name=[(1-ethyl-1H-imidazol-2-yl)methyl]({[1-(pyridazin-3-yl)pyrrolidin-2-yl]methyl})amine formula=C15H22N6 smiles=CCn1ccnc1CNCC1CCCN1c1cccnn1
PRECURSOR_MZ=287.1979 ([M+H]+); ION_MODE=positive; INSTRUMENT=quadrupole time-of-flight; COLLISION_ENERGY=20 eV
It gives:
191.1295;100 "C10H15N4+", 287.1981;91 "C15H23N6+", 162.1029;70 "C9H12N3+", 109.0765;34 "C6H9N2+", 97.0761;2 "C5H9N2+", 174.1025;2 "C10H12N3+", 160.0870;2 "C9H10N3+", 177.1141;2 "C9H13N4+"
